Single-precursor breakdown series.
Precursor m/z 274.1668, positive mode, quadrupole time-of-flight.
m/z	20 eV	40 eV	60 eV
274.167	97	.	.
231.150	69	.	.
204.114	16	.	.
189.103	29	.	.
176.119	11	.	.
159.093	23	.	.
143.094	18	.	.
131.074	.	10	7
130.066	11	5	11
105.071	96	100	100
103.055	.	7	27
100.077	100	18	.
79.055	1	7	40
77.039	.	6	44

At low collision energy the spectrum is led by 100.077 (C5H10NO+); at high energy, 105.071 (C8H9+) takes over.
Adduct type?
[M+H]+
Peak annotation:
105.071 C8H9+; 103.055 C8H7+; 100.077 C5H10NO+; 79.055 C6H7+; 77.039 C6H5+
Write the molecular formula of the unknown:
C14H19N5O
Any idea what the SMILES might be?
Cc1ccc(Cc2nnn(CC(=O)NC(C)C)n2)cc1
